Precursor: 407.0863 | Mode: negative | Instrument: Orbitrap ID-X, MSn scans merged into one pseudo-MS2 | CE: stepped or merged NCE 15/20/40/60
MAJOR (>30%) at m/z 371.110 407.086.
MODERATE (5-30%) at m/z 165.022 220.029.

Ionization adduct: [M+Cl]-
Suggest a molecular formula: C16H19ClF2N4O2
Structure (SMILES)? Cn1c(CNC(=O)N2CCC(F)(F)C(CO)C2)nc2cccc(Cl)c21
Substance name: N-[(7-chloro-1-methyl-1H-1,3-benzodiazol-2-yl)methyl]-4,4-difluoro-3-(hydroxymethyl)piperidine-1-carboxamide
